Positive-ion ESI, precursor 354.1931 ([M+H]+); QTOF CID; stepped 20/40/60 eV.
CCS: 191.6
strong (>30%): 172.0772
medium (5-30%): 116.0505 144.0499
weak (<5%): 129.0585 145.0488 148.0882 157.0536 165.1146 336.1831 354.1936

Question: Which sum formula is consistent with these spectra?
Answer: C19H23N5O2
Question: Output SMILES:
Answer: CCn1cc(C(=O)NCC2CC(c3nnc[nH]3)CC2O)c2ccccc21
